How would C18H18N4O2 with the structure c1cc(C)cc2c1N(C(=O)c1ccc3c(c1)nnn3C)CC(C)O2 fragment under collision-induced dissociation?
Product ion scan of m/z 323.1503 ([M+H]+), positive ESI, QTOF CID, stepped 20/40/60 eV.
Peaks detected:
(77.040, 2) [C6H5+]; (104.050, 13) [C7H6N+]; (117.022, 3); (132.046, 27) [C8H6NO+]; (133.064, 41) [C9H9O+]; (160.052, 27) [C8H6N3O+]; (162.092, 4) [C10H12NO+]; (253.110, 5) [C14H13N4O+]; (281.104, 2) [C15H13N4O2+]; (323.152, 100) [C18H19N4O2+]
